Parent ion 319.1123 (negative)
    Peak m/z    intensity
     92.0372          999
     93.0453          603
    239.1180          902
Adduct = [M-H]-
Formula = C16H20N2O3S
Fragments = 93.0453 C5H5N2-
Smiles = COc1ccc(C(C)(C)C)cc1S(=O)(=O)Nc1cccnc1
Name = 5-tert-butyl-2-methoxy-N-pyridin-3-ylbenzenesulfonamide
Instrument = Orbitrap ID-X
Collision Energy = NCE 60%
